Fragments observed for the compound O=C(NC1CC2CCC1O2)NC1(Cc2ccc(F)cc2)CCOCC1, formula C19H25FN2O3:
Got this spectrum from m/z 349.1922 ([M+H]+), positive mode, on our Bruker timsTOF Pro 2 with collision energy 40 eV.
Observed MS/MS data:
72.0452  3 = C3H6NO+,
77.0392  4,
79.0548  22 = C6H7+,
96.0813  12 = C6H10N+,
97.0657  25 = C6H9O+,
109.0458  65 = C7H6F+,
114.0924  100 = C6H12NO+,
133.0463  3 = C9H6F+,
147.0615  43 = C10H8F+,
149.0772  9 = C10H10F+,
157.0981  3 = C7H13N2O2+,
160.0691  6 = C11H9F+,
163.0931  4 = C11H12F+,
175.0924  25 = C12H12F+,
193.1039  2 = C12H14FO+
CCS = 176.8
